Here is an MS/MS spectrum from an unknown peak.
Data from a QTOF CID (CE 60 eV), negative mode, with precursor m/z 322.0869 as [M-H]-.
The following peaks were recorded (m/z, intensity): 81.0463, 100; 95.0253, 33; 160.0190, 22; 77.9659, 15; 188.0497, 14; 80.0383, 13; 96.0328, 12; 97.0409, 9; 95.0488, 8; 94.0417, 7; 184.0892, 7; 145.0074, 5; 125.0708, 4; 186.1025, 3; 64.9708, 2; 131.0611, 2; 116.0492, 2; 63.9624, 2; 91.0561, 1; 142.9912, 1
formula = C14H17N3O4S
smiles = c1ccc(C(=O)O)cc1CNS(=O)(=O)c1cn(CC)c(C)n1
name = 3-[(1-ethyl-2-methyl-1H-imidazole-4-sulfonamido)methyl]benzoic acid
